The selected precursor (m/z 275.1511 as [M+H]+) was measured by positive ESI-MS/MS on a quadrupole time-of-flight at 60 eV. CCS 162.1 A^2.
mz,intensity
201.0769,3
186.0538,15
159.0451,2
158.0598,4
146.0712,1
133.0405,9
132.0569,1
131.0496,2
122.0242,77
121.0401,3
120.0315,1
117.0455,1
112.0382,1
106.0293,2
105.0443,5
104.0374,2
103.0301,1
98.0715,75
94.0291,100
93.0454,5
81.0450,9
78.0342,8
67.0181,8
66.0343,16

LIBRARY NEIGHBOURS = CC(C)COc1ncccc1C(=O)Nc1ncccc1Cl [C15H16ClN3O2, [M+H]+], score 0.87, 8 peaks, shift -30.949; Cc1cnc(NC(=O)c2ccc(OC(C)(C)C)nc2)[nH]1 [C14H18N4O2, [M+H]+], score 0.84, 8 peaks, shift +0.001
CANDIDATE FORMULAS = C11H19FN4O3 (-1.1 ppm), C14H18N4O2 (+3.1 ppm), C9H19ClN8 (+6.2 ppm), C9H18F4N4O (+7.8 ppm); 13 CHNOPSFCl formulas within 10 ppm
FORMULA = C14H18N4O2
PRECURSOR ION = C14H19N4O2+
FRAGMENTS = 122.0242 C6H4NO2+, 98.0715 C4H8N3+, 94.0291 C5H4NO+, 81.0450 C4H5N2+, 66.0343 C4H4N+
GROUPS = amide; pyridine; pyrazole
SMILES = Cc1cc(NC(=O)c2cccnc2O)n(C(C)(C)C)n1
NAME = N-(1-tert-butyl-3-methyl-1H-pyrazol-5-yl)-2-hydroxypyridine-3-carboxamide
